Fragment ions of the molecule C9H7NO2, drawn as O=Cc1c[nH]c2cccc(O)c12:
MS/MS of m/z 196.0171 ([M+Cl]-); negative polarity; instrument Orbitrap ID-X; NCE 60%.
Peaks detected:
132.0450 100
131.0371 47
148.0399 43
158.0241 21
104.0502 14
160.0403 12
